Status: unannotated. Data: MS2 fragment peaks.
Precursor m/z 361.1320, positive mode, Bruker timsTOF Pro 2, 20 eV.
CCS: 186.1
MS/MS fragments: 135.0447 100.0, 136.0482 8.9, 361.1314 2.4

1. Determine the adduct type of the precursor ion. [M+H]+
2. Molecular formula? C19H21ClN2O3
3. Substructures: amide; tertiary amine; benzene ring; aryl chloride
4. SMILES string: CCN(CC(=O)NCc1ccc(Cl)cc1)Cc1ccc2c(c1)OCO2
